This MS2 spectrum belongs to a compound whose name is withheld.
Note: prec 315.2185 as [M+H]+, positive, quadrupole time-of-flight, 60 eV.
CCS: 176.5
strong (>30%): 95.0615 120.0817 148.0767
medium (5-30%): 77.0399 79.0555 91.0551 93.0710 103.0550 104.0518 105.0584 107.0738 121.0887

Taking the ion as [M+H]+, the neutral mass is 315.2185 - 1.0073 = 314.2112 Da.
Elemental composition C18H26N4O (+1.8 ppm, RDBE 8), picked from 13 formulas within 10 ppm.
Formulas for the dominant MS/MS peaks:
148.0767 C9H10NO+, loss of C9H17N3
120.0817 C8H10N+, loss of C10H17N3O
107.0738 C7H9N+, loss of C11H18N3O
105.0584 C7H7N+, loss of C11H20N3O
104.0518 C7H6N+, loss of C11H21N3O
103.0550 C8H7+, loss of C10H20N4O
95.0615 C5H7N2+, loss of C13H20N2O
91.0551 C7H7+, loss of C11H20N4O
Note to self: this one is Cc1cc(C)c(C(=O)N(Cc2cnn(C)c2)CC(C)C)c(C)n1, C18H26N4O.
